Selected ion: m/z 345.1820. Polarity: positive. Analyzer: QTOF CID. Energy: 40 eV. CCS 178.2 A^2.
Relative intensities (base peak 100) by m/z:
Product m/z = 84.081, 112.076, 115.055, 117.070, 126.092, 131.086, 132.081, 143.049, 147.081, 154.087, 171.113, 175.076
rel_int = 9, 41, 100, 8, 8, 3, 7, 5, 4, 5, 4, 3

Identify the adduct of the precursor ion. [M+H]+. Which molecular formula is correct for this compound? C19H24N2O4. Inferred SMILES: COC(=O)C1(NC(=O)C2CCN(C(C)=O)CC2)CCc2ccccc21. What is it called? methyl 1-(1-acetylpiperidine-4-amido)-2,3-dihydro-1H-indene-1-carboxylate.
